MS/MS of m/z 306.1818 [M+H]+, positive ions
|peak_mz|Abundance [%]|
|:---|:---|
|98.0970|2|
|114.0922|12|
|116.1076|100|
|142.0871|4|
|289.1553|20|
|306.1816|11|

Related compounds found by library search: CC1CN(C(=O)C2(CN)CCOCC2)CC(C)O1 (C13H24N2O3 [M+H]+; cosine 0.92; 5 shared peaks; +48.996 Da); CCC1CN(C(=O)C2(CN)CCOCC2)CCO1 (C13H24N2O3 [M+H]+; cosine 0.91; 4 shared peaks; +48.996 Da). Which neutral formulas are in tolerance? C13H24FN3O4 (-1.8 ppm), C16H23N3O3 (+1.9 ppm), C14H28NO4P (-3.5 ppm), C16H26ClF2N (+7.7 ppm), C14H22F3N3O (+9.9 ppm); 16 CHNOPSFCl formulas within 10 ppm. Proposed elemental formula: C16H23N3O3. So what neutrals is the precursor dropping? H3N (ammonia) to 289.1553. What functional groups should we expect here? amide, urea, benzene ring. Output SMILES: CC1CN(C(=O)NCCc2cccc(C(N)=O)c2)CCCO1. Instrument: Bruker timsTOF Pro 2. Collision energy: 20 eV. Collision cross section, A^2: 164.4.
